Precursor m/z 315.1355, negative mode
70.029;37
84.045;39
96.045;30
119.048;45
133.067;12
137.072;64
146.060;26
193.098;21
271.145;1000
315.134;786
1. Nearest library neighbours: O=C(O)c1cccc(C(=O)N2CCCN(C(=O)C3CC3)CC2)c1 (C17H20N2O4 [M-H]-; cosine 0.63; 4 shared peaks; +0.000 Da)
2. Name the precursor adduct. [M-H]-
3. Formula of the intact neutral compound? C17H20N2O4
4. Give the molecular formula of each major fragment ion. 271.145 C16H19N2O2-, 137.072 C7H9N2O-, 84.045 C4H6NO-, 70.029 C3H4NO-
5. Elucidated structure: O=C(O)c1ccc(C(=O)NC2CCN(C(=O)C3CC3)CC2)cc1
6. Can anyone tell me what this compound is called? 4-[(1-cyclopropanecarbonylpiperidin-4-yl)carbamoyl]benzoic acid
7. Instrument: Bruker timsTOF Pro 2
8. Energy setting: 20/40/60 eV combined
9. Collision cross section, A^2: 203.8
